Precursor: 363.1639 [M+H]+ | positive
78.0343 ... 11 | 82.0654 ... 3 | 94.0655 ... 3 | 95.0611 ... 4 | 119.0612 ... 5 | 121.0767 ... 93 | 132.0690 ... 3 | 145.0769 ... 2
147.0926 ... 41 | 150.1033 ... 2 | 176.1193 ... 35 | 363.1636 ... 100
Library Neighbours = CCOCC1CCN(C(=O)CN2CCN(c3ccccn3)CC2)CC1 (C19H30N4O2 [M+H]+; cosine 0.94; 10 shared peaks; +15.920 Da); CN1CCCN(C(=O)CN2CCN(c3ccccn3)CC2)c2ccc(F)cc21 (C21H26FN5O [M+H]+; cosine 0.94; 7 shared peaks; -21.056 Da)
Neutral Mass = 362.1554
Formula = C18H20F2N4O2
Smiles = O=C(CN1CCN(c2ccccn2)CC1)Nc1ccccc1OC(F)F
Instrument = Bruker timsTOF Pro 2
Collision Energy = 20/40/60 eV combined
Ccs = 183.9
